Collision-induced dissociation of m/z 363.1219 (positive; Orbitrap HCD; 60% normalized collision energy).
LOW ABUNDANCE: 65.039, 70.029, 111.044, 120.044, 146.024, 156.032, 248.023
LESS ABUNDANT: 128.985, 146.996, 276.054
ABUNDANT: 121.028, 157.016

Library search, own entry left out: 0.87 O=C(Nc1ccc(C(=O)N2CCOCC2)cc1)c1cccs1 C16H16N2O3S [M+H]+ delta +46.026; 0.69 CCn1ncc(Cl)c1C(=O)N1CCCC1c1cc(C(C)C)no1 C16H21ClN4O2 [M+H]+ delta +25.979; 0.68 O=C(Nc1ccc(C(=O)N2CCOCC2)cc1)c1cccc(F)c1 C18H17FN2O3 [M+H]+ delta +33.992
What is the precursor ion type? [M+H]+
What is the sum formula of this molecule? C17H19ClN4O3
Which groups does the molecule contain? amide, benzene ring, morpholine, pyrazole, aryl chloride
Molecular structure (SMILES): CCn1ncc(Cl)c1C(=O)Nc1ccc(C(=O)N2CCOCC2)cc1
